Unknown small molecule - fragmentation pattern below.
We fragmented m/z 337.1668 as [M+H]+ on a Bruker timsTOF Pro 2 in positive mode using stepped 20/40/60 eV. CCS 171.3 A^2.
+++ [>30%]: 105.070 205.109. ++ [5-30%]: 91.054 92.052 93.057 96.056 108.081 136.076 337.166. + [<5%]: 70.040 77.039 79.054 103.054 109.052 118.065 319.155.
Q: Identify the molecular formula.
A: C19H20N4O2
Q: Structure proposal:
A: O=C(CCc1ccccc1)Nc1cccc(OCCn2cncn2)c1
Q: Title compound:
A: 3-phenyl-N-{3-[2-(1H-1,2,4-triazol-1-yl)ethoxy]phenyl}propanamide
